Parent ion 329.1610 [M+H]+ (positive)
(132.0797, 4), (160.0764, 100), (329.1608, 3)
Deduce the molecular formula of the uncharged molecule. C17H20N4O3. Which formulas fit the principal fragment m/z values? 160.0764 C10H10NO+; 132.0797 C9H10N+. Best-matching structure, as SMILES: Cc1noc(C2CC(O)CN2C(=O)c2ccc3c(c2)N(C)CC3)n1. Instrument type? Bruker timsTOF Pro 2. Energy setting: 20 eV. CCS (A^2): 197.9.
